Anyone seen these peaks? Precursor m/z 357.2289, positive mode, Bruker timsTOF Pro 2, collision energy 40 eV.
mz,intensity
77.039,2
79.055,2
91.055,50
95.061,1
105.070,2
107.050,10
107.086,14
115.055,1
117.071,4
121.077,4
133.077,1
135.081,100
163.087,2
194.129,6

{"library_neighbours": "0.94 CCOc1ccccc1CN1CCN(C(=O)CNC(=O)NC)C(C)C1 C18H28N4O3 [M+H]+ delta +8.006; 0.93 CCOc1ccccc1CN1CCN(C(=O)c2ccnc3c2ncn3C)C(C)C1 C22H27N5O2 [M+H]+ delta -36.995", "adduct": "[M+H]+", "formula": "C20H28N4O2", "fragments": "194.129 C10H16N3O+, 135.081 C9H11O+, 107.086 C8H11+, 107.050 C7H7O+, 91.055 C7H7+", "diagnostic_ions": "91.055 = benzyl/tropylium", "smiles": "CN1C(=O)CCC(CNCc2ccccc2OCC)C1c1cnn(C)c1"}
